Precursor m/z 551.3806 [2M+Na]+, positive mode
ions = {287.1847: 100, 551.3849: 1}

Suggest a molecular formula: C14H24N4O
Annotated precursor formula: C28H48N8NaO2+
Identify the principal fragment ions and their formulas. 287.1847 C14H24N4NaO+
Instrument: Bruker timsTOF Pro 2
Energy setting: 20 eV
CCS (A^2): 257.8
